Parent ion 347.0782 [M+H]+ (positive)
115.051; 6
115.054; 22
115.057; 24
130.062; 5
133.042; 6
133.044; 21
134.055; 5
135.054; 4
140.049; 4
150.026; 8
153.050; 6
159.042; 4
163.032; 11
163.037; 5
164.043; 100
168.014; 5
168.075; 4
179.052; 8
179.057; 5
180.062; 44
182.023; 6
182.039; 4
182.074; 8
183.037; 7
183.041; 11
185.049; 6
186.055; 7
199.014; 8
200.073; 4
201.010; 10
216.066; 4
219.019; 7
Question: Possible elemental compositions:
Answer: C18H10N4O4 (+2.1 ppm), C15H14ClF3N2O2 (+3.9 ppm), C10H12ClF5N6 (-6.6 ppm); 112 CHNOPSFCl formulas within 10 ppm
Question: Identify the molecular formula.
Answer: C15H14ClF3N2O2
Question: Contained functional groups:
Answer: amide, lactam, benzene ring, trifluoromethyl, aryl chloride
Question: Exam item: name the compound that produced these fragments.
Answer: N-{1-[2-chloro-5-(trifluoromethyl)phenyl]cyclopropyl}-5-oxopyrrolidine-3-carboxamide
Question: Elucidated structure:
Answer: O=C1CC(C(=O)NC2(c3cc(C(F)(F)F)ccc3Cl)CC2)CN1
Question: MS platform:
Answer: Bruker timsTOF Pro 2
Question: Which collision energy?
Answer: 60 eV
Question: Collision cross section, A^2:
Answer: 179.0
